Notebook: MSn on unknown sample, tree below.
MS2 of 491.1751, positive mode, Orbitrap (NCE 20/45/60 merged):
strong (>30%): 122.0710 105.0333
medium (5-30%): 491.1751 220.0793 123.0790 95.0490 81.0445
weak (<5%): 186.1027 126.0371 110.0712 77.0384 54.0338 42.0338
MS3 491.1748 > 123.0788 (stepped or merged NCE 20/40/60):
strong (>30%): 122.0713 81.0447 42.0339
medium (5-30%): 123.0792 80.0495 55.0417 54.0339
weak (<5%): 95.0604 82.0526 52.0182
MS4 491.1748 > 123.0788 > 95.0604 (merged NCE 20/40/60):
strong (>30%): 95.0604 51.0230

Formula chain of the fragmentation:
C26H27N4O4S+ -(C20H18NO4S)-> C6H9N3+ -(CH2N)-> C5H7N2+
- How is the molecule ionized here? [M+H]+
- Formula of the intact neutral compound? C26H26N4O4S
- Structure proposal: c1ccc(C(=O)OCCC(SC(=O)c2ccccc2)=C(C)N(C=O)Cc2cnc(C)nc2N)cc1
- Molecule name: Bentiamine
